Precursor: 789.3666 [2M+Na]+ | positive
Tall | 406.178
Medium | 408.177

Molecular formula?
C18H29N3O4S
Instrument:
Bruker timsTOF Pro 2
CE:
stepped 20/40/60 eV
Collision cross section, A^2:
267.1
